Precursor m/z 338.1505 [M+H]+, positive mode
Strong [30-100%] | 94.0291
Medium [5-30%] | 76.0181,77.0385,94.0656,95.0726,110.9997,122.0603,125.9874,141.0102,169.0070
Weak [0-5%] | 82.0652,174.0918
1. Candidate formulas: C19H19N3O3 (+1.7 ppm), C9H17F2N9O3 (+2.9 ppm), C18H24ClNO3 (-3.7 ppm); 48 CHNOPSFCl formulas within 10 ppm
2. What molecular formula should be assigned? C19H19N3O3
3. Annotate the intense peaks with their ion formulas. 174.0918 C11H12NO+; 95.0726 C6H9N+; 94.0656 C6H8N+; 94.0291 C5H4NO+; 82.0652 C5H8N+; 77.0385 C6H5+; 76.0181 C5H2N+
4. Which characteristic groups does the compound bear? amide; benzene ring; pyridine; piperidine
5. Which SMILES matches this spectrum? Cc1cccc2nc(C3CCN(C(=O)c4ccc(O)cn4)CC3)oc12
6. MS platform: Bruker timsTOF Pro 2
7. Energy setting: 60 eV
8. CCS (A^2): 178.3
